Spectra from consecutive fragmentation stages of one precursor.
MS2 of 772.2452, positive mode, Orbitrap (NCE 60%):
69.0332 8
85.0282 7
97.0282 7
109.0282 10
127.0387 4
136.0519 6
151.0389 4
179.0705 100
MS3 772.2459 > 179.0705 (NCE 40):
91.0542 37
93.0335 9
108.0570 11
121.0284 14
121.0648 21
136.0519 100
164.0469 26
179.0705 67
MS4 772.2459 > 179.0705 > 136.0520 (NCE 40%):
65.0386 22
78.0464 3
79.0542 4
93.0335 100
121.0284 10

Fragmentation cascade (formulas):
C37H42NO17+ -(C27H31NO14)-> C10H11O3+ -(C2H3O)-> C8H8O2+
{"adduct": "[M+H]+", "formula": "C37H41NO17", "smiles": "COc1cc(C)c(C(=O)Oc2cc(C)c(C(=O)Oc3cc(C)c(C(=O)NC(C)C(=O)O)c(O)c3)c(OC3OC(CO)C(O)C(O)C3OC(C)=O)c2)c(OC)c1", "name": "Amidepsine H"}
